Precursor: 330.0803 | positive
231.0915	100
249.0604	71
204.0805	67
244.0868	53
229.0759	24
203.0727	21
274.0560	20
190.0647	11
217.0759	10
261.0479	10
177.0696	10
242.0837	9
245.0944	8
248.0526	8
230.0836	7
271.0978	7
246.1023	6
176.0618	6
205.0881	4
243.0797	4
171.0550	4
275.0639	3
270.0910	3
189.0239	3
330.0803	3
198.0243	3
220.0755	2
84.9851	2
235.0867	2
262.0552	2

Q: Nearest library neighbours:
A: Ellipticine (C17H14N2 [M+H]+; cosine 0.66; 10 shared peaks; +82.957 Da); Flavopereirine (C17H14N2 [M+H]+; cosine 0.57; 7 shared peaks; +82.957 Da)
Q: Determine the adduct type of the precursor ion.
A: [M+H]+
Q: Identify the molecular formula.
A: C18H11N5S
Q: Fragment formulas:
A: 205.0881 C15H11N+; 204.0805 C15H10N+; 203.0727 C15H9N+
Q: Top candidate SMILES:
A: c1ccc(-c2cc(-c3nn4cnnc4s3)c3ccccc3n2)cc1
Q: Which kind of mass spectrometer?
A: Orbitrap ID-X
Q: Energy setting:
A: NCE 60
